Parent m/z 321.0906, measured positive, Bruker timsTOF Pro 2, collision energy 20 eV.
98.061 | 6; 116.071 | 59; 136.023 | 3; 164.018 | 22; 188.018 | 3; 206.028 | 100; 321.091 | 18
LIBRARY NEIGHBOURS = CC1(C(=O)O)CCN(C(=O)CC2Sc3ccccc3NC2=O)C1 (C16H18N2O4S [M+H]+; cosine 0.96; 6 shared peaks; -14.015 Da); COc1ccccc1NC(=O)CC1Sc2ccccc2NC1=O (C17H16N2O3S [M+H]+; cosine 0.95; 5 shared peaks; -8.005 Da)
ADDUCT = [M+H]+
NEUTRAL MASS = 320.0831
FORMULA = C15H16N2O4S
SMILES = O=C(O)C1CCN(C(=O)CC2Sc3ccccc3NC2=O)C1
